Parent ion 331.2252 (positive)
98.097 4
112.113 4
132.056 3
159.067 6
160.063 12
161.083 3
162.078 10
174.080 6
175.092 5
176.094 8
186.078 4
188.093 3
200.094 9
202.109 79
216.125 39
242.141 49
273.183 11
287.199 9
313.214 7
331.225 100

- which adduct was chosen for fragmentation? [M+H]+
- How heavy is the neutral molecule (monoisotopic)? 330.2168
- Based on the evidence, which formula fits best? C17H26N6O
- Which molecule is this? 1-[4-(9-cyclopropyl-9H-purin-6-yl)-2-methylpiperazin-1-yl]-2-methylpropan-2-ol
- What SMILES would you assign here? CC1CN(c2ncnc3c2ncn3C2CC2)CCN1CC(C)(C)O
- MS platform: Bruker timsTOF Pro 2
- Collision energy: stepped 20/40/60 eV
- CCS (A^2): 185.0
